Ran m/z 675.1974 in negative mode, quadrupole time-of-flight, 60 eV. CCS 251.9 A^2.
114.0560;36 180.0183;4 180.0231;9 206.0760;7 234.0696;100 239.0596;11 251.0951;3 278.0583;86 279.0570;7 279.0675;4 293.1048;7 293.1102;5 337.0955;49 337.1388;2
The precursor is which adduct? [2M-H]-. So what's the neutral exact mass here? 338.1033. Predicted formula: C16H19ClN2O4. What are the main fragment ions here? 337.0955 C16H18ClN2O4-; 278.0583 C14H13ClNO3-; 234.0696 C13H13ClNO-. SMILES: CC(=O)NC(CC(=O)N1CCC(C(=O)O)C1)c1ccc(Cl)cc1.
